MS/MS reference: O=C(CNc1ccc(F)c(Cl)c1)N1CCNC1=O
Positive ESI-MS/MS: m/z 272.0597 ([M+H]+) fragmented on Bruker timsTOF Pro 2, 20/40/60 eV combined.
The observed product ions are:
87.0560/33(C3H7N2O+) 95.0299/8(C6H4F+) 99.0563/6(C4H7N2O+) 108.9850/3 122.0409/11(C7H5FN+) 123.0490/9(C7H6FN+) 127.0512/100(C5H7N2O2+) 128.9910/8(C6H3ClF+) 129.9989/13(C6H4ClF+) 158.0178/95(C7H6ClFN+) 254.0503/5(C11H10ClFN3O+) 272.0601/4(C11H12ClFN3O2+)
Ion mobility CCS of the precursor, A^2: 159.2
